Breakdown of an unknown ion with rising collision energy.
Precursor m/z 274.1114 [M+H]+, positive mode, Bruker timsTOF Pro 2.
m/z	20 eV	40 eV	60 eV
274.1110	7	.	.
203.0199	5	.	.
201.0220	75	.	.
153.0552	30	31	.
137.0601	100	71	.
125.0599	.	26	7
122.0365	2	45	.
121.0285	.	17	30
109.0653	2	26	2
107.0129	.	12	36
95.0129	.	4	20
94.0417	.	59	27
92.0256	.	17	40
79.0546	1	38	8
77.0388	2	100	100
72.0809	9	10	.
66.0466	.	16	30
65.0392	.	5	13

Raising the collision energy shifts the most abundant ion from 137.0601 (C8H9O2+) to 77.0388 (C6H5+).
- Determine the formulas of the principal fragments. 201.0220 C8H9O4S+, 137.0601 C8H9O2+, 125.0599 C7H9O2+, 122.0365 C7H6O2+, 121.0285 C7H5O2+, 109.0653 C7H9O+, 94.0417 C6H6O+, 92.0256 C6H4O+
- Proposed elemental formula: C12H19NO4S
- Which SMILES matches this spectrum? CCN(CC)S(=O)(=O)c1ccc(OC)c(OC)c1
